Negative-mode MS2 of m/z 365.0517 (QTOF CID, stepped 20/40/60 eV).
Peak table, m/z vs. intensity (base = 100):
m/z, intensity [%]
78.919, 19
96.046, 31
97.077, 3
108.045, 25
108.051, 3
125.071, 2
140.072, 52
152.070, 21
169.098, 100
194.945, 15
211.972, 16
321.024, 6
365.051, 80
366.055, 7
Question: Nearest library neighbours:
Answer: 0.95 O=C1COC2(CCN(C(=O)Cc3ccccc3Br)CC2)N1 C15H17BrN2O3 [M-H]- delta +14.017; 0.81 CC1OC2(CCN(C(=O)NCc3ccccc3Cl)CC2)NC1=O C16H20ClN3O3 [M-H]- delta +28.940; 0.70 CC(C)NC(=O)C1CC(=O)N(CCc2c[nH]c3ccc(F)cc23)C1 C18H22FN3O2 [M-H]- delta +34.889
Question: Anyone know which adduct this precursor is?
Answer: [M-H]-
Question: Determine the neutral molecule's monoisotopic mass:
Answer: 366.0579
Question: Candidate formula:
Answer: C16H19BrN2O3
Question: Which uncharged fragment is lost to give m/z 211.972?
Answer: C8H11NO2
Question: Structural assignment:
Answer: CC1OC2(CCN(C(=O)Cc3ccc(Br)cc3)CC2)NC1=O
